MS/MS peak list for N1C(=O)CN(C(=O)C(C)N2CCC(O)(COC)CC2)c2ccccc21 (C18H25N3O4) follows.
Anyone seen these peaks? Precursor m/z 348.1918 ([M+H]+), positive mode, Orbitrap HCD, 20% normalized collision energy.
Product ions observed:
BEGIN PEAKS
154.122/18.3
161.071/2.2
172.133/100.0
330.181/8.3
348.191/34.9
END PEAKS
